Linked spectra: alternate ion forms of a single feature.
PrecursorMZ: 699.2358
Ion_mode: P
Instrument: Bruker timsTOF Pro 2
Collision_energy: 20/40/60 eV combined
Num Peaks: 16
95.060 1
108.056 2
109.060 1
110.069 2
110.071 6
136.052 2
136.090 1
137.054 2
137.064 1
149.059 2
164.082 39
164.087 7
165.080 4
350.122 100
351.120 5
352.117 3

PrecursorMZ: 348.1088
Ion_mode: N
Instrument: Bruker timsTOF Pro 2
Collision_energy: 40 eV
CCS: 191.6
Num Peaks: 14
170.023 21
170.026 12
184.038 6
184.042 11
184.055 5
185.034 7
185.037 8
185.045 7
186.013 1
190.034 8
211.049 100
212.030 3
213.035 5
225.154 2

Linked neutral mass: 349.1143 from 699.2358 as [2M+H]+, 349.1161 from 348.1088 as [M-H]-
{"formula": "C16H14F3N5O", "fragments": "from the [2M+H]+ precursor, 350.122 C16H15F3N5O+, 164.082 C8H10N3O+, 110.071 C5H8N3+", "smiles": "Cn1cc(N2CCC(Nc3ccc(C(F)(F)F)cc3C#N)C2=O)cn1"}
